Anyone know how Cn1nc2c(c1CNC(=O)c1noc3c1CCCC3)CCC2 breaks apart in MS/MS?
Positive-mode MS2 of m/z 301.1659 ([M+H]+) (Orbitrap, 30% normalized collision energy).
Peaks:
above 30% of base peak	123.091 [C7H11N2+] 135.091 [C8H11N2+]
5-30%	178.097 [C9H12N3O+] 301.166 [C16H21N4O2+]
below 5%	136.099 [C8H12N2+]
